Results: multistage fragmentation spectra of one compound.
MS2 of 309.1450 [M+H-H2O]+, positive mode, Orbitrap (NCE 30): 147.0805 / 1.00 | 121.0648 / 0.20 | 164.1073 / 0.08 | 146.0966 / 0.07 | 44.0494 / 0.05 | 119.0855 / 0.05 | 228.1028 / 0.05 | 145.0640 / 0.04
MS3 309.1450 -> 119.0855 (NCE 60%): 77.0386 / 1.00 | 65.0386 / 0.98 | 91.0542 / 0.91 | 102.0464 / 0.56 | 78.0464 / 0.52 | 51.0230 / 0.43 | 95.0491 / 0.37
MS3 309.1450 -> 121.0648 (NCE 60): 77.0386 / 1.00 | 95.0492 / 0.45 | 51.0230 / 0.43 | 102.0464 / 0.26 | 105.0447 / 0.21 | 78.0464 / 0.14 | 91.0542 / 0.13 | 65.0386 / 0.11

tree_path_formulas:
C15H21N2O5+ -(C6H10N2O5)-> C9H11+
C15H21N2O5+ -(C7H12N2O4)-> C8H9O+
Identify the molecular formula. C15H22N2O6
Any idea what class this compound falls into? Amino acids, peptides, and analogues
Best-matching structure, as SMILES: CC(NC(=O)C(N)CC(O)C(=O)O)C(O)C12CC1CC=CC2=O
